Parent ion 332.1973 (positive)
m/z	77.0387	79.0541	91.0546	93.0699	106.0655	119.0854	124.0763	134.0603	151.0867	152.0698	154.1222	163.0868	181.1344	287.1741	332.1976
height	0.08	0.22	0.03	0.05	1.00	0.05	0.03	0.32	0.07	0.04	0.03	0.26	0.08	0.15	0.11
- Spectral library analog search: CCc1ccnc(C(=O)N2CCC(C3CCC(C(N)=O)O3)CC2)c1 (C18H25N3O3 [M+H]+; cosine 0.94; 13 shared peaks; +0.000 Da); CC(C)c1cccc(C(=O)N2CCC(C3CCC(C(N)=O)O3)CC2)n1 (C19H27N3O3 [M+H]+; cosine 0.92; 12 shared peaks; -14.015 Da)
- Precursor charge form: [M+H]+
- Predicted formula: C18H25N3O3
- Which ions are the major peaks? 287.1741 C17H23N2O2+, 181.1344 C10H17N2O+, 163.0868 C9H11N2O+, 151.0867 C8H11N2O+, 134.0603 C8H8NO+, 106.0655 C7H8N+, 79.0541 C6H7+, 77.0387 C6H5+
- Structure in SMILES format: C1CN(C(=O)c2cccc(CC)n2)CCC1C1CCC(C(N)=O)O1
- Instrument: Bruker timsTOF Pro 2
- Collision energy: 40 eV
- Collision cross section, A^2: 173.3
